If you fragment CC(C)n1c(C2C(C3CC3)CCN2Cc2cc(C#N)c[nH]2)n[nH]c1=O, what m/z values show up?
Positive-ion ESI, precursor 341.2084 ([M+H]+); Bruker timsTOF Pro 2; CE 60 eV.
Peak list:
mz[110.0972] = 56 "C7H12N+"
mz[105.0456] = 100 "C6H5N2+"
mz[95.0738] = 2 "C6H9N+"
mz[93.0705] = 5 "C7H9+"
mz[91.0550] = 3 "C7H7+"
mz[86.0356] = 31 "C2H4N3O+"
mz[82.0657] = 4 "C5H8N+"
mz[81.0705] = 10 "C6H9+"
mz[79.0547] = 6 "C6H7+"
mz[78.0344] = 11 "C5H4N+"
mz[77.0392] = 3 "C6H5+"
mz[69.0581] = 3
mz[68.0502] = 6 "C4H6N+"
